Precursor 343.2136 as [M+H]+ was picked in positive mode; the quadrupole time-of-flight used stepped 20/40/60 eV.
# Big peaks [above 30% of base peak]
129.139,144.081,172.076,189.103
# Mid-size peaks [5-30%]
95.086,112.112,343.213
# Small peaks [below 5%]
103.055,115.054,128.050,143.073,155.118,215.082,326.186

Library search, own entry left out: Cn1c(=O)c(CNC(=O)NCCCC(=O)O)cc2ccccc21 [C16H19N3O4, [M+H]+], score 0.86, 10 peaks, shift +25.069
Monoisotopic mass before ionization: 342.2056
Candidate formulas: C19H26N4O2 (+2.2 ppm), C15H31FO7 (+2.8 ppm), C9H24F2N10O2 (+3.4 ppm), C12H31N4O5P (+9.1 ppm); 33 CHNOPSFCl formulas within 10 ppm
Formula: C19H26N4O2
State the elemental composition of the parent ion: C19H27N4O2+
What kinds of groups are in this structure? primary amine, urea, benzene ring, pyridine
Predicted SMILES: Cn1c(=O)c(CNC(=O)NC(CN)C2CCCC2)cc2ccccc21
